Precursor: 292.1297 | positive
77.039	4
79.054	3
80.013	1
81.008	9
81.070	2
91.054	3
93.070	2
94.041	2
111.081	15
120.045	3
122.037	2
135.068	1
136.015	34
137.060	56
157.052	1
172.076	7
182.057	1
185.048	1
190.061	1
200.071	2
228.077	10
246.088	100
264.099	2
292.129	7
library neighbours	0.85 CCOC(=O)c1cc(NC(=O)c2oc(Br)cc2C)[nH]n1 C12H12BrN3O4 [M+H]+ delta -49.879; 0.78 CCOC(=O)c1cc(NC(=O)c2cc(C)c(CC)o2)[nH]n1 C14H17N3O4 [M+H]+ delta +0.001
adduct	[M+H]+
neutral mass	291.1219
formula	C14H17N3O4
fragments	246.088 C12H12N3O3+; 228.077 C12H10N3O2+; 137.060 C8H9O2+; 136.015 C5H2N3O2+; 111.081 C7H11O+; 81.008 C3HN2O+; 79.054 C6H7+; 77.039 C6H5+
neutral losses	C2H6O (ethanol) to 246.088
smiles	CCOC(=O)c1cc(NC(=O)c2oc(CC)cc2C)[nH]n1
instrument	Bruker timsTOF Pro 2
collision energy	stepped 20/40/60 eV
ccs	171.4
